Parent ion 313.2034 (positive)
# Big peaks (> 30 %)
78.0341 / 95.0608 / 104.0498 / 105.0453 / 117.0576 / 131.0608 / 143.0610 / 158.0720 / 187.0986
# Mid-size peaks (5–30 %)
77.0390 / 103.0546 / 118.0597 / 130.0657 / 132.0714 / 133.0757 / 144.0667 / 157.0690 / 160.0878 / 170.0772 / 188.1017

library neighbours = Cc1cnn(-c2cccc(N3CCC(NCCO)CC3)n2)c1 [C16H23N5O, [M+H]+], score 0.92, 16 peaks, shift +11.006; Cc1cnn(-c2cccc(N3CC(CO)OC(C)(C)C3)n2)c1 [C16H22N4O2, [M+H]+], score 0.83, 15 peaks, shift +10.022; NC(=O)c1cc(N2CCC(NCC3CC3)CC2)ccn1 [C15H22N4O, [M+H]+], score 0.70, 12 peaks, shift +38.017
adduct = [M+H]+
formula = C18H24N4O
smiles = Cc1cnn(-c2cccc(N3CCC(OC4CCC4)CC3)n2)c1
name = 2-(4-cyclobutoxypiperidin-1-yl)-6-(4-methyl-1H-pyrazol-1-yl)pyridine
instrument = Bruker timsTOF Pro 2
collision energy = 60 eV
ccs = 179.9
